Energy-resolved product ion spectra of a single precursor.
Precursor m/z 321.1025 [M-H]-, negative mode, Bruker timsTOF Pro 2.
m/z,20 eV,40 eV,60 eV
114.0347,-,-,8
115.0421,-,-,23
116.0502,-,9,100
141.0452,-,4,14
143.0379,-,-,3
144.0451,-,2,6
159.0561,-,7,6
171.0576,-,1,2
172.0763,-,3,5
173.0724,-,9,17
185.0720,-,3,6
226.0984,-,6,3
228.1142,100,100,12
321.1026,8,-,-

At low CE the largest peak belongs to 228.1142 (C13H14N3O-); by high CE, 116.0502 (C8H6N-) is largest.
{"formula": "C14H18N4O3S", "name": "4-(1H-indole-7-carbonyl)-N-methylpiperazine-1-sulfonamide", "smiles": "c1ccc2cc[nH]c2c1C(=O)N1CCN(S(=O)(=O)NC)CC1"}
